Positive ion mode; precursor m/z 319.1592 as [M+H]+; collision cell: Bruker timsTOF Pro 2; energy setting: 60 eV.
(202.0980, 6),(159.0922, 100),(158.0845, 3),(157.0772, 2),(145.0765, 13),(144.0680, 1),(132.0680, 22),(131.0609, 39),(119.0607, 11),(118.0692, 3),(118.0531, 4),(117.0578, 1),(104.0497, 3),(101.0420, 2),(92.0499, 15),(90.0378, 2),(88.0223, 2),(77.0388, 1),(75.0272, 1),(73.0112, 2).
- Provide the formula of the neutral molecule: C16H22N4OS
- Fragment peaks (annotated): 159.0922 C10H11N2+; 145.0765 C9H9N2+; 132.0680 C8H8N2+; 131.0609 C8H7N2+; 92.0499 C6H6N+
- Structural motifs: urea; thioether; benzene ring; imidazole
- Structure, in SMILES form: O=C(NCCCc1nc2ccccc2[nH]1)N1CCCSCC1
